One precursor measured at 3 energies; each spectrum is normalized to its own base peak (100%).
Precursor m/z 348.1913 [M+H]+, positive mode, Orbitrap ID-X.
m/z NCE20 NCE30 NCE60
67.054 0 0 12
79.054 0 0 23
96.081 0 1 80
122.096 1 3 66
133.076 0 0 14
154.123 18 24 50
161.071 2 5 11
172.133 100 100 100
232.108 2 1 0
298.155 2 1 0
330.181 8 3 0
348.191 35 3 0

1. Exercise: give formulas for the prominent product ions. 172.133 C9H18NO2+, 161.071 C9H9N2O+, 154.123 C9H16NO+, 133.076 C8H9N2+, 122.096 C8H12N+, 96.081 C6H10N+, 79.054 C6H7+, 67.054 C5H7+
2. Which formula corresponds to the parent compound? C18H25N3O4
3. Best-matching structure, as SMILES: O=C1CN(C(=O)C(C)N2CCC(O)(COC)CC2)c2ccccc2N1
